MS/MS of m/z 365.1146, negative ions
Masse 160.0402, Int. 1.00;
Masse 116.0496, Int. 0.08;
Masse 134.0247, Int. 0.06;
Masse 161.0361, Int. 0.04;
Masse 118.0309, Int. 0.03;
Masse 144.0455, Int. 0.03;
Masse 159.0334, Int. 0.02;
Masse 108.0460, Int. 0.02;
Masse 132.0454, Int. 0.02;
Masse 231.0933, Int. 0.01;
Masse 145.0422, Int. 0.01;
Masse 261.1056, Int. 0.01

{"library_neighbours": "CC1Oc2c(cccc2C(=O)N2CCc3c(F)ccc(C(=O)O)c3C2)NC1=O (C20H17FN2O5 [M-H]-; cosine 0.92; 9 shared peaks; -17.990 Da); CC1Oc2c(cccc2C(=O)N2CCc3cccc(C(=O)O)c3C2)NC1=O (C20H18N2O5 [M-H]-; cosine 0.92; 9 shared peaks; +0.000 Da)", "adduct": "[M-H]-", "neutral_mass": "366.1216", "formula": "C20H18N2O5", "smiles": "CC1Oc2c(cccc2C(=O)N2CCc3c(cccc3C(=O)O)C2)NC1=O", "instrument": "Bruker timsTOF Pro 2", "collision_energy": "60 eV", "ccs": "200.1"}
